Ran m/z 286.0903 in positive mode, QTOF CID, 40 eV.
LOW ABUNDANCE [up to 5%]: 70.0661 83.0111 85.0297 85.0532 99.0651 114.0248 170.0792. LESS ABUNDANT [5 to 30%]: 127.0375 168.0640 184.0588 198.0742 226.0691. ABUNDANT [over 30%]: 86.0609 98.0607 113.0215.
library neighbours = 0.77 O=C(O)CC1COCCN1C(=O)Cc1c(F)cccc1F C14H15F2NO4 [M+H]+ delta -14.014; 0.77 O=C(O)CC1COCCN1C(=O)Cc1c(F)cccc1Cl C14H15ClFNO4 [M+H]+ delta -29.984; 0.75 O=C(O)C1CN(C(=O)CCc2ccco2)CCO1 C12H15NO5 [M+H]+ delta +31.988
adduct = [M+H]+
candidate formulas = C10H14F3NO5 (+2.2 ppm), C9H18ClFN3O2P (+7.4 ppm), C8H12ClN9O (-8.1 ppm); 29 CHNOPSFCl formulas within 10 ppm
formula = C10H14F3NO5
fragments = 226.0691 C8H11F3NO3+, 198.0742 C7H11F3NO2+, 184.0588 C6H9F3NO2+, 168.0640 C6H9F3NO+, 113.0215 C3H4F3O+, 98.0607 C5H8NO+, 86.0609 C4H8NO+, 83.0111 C2H2F3+
smiles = O=C(O)CC1COCCN1C(=O)COCC(F)(F)F
